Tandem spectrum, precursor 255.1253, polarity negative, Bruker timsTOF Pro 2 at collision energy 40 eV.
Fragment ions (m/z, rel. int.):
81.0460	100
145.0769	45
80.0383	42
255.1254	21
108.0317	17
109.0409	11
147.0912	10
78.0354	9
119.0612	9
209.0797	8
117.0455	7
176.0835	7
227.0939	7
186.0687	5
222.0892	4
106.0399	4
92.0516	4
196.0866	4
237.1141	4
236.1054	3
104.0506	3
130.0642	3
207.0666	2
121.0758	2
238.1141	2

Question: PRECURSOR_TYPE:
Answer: [M-H]-
Question: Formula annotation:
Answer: C14H16N4O
Question: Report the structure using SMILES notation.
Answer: Cc1nc(C(=O)N2CCCC2c2cccnc2)c[nH]1
